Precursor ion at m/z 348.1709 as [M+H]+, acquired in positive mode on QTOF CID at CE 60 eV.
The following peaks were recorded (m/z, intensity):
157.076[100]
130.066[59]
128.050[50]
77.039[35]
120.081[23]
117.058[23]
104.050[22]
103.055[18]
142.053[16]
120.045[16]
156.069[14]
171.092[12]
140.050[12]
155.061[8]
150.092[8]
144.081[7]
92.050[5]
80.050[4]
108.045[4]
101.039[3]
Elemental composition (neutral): C21H21N3O2. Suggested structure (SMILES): c1ccc2c(c1)N(C(=O)CCc1cnn(-c3ccccc3)c1)C(C)CO2.
